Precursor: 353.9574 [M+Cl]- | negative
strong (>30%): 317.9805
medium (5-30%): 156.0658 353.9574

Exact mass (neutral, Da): 318.9878
State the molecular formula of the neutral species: C11H14BrNO3S
Can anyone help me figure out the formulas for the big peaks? 317.9805 C11H13BrNO3S-
Connectivity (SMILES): O=C(NCC1(O)CCOCC1)c1cc(Br)cs1
MS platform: Orbitrap ID-X
Collision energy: NCE 20
